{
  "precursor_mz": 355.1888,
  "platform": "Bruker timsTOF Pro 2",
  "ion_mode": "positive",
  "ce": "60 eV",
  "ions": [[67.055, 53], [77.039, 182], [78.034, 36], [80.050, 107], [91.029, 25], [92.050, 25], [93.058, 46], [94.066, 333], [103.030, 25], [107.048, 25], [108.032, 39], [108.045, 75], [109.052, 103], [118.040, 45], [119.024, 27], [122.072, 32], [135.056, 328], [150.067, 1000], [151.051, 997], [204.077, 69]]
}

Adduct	[M+H]+
Formula	C18H22N6O2
Groups	pyridine
Smiles	c12nnn(CC(C)C)c1CC(c1nc(-c3ccn(C)c(=O)c3)no1)CC2
